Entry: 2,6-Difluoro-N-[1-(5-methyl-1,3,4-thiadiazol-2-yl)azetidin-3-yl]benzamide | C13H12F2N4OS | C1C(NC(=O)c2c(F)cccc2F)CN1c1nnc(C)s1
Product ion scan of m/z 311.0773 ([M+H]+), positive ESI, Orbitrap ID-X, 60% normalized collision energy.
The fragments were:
[42.0337,0.07] C2H4N+|[54.0336,0.15] C3H4N+
[67.0413,0.07] C4H5N+|[69.0444,0.10] C3H5N2+
[71.9899,0.13]|[86.0055,0.26]
[95.0600,0.08]|[99.0008,0.20] C3H3N2S+
[113.0164,0.19] C4H5N2S+|[116.0273,0.08] C3H6N3S+
[127.0350,0.06]|[128.0274,0.12] C4H6N3S+
[133.0445,0.06]|[140.0303,0.12] C7H4F2N+
[141.0143,1.00] C7H3F2O+|[154.0433,0.31] C6H8N3S+
